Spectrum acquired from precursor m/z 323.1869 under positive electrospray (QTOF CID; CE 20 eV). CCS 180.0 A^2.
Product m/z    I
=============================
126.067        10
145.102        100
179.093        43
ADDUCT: [M+H]+
FORMULA: C19H22N4O
FRAGMENTS: 179.093 C8H11N4O+, 145.102 C11H13+, 126.067 C5H8N3O+
SMILES: Cc1c(C(=O)NC2c3ccccc3CCC2C)cnn1CCC#N
NAME: 1-(2-cyanoethyl)-5-methyl-N-(2-methyl-1,2,3,4-tetrahydronaphthalen-1-yl)-1H-pyrazole-4-carboxamide
